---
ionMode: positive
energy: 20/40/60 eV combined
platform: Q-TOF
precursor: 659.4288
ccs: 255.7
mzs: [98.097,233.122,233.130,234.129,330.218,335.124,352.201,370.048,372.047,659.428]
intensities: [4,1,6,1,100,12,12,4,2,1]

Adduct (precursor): [2M+H]+
Candidate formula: C19H27N3O2
What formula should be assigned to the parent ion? C38H55N6O4+
Exercise: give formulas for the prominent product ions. 330.218 C19H28N3O2+, 233.130 C13H17N2O2+, 98.097 C6H12N+
Annotation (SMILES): O=C(c1cncc(C(=O)N2CCCCCC2)c1)N1CCCCCC1
